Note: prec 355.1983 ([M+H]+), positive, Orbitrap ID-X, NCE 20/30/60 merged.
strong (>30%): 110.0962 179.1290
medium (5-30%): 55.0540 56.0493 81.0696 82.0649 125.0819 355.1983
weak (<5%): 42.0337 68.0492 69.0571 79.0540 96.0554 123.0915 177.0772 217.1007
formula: C17H22N8O
smiles: O(c1ncc(-c2cnn(C)c2)cn1)C1CCN(CCn2nccn2)CC1
